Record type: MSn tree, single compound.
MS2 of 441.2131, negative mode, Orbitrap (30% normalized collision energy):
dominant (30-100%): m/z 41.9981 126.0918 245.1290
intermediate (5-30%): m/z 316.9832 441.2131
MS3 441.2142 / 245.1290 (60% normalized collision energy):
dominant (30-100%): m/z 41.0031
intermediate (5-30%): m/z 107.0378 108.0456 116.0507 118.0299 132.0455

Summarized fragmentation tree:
C23H29N4O5-, minus C9H12N2O3 gives C14H17N2O2-
Question: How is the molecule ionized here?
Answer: [M-H]-
Question: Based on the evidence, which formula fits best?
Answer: C23H30N4O5
Question: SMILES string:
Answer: N1C(=O)N(CC(=O)N2CC(C(=O)N3CCCCC3)Oc3ccccc32)C(=O)C1(CC)CC
